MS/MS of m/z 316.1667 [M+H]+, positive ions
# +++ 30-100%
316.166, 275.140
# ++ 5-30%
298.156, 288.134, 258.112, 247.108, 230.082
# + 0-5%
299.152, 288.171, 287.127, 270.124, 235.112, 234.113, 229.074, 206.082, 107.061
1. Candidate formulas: C17H21N3O3 (+3.6 ppm), C11H23F2N3O5 (-3.7 ppm), C12H27FNO5P (-5.3 ppm), C22H21NO (-9.2 ppm), C10H26FN5OS2 (+10.0 ppm); 33 CHNOPSFCl formulas within 10 ppm
2. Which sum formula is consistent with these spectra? C17H21N3O3
3. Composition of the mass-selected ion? C17H22N3O3+
4. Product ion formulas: 298.156 C17H20N3O2+, 288.171 C16H22N3O2+, 288.134 C15H18N3O3+, 287.127 C15H17N3O3+
5. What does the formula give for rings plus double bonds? 9
6. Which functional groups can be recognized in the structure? amide, benzene ring, pyrimidine
7. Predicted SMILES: O(CC)c1cc(NC(=O)c2cc(C)nc(C)n2)cc(OCC)c1
8. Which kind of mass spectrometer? Bruker timsTOF Pro 2
9. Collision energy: 20 eV
10. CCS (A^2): 192.2
